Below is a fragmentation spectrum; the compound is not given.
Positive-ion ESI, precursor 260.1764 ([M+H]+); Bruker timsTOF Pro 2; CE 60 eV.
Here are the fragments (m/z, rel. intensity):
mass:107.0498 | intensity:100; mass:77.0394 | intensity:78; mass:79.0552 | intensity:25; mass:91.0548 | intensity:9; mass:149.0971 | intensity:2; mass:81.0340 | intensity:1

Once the [M+H]+ adduct is accounted for, M = 260.1764 - 1.0073 = 259.1691 Da.
Considering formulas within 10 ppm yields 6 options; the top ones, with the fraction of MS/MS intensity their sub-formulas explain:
C12H22FN3O2 -1.9 ppm, 100%
C15H21N3O +2.6 ppm, 100%
C8H18FN9 +8.5 ppm, 52%
Rather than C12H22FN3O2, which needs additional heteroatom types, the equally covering C15H21N3O is selected (+2.6 ppm, RDBE 7).
Given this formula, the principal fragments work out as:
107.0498 C7H7O+, loss of C8H15N3
91.0548 C7H7+, loss of C8H15N3O; benzyl/tropylium
79.0552 C6H7+, loss of C9H15N3O
77.0394 C6H5+, loss of C9H17N3O; phenyl
These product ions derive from CCCOc1cccc(CNCCn2ccnc2)c1, molecular formula C15H21N3O.
